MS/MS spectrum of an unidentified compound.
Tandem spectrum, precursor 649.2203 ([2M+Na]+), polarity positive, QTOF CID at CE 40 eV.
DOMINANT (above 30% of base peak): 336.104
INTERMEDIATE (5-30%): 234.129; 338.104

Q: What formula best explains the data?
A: C15H20FNO3S
Q: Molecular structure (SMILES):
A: c1ccc(F)cc1CC(=O)N(C(C)CS(C)(=O)=O)C1CC1
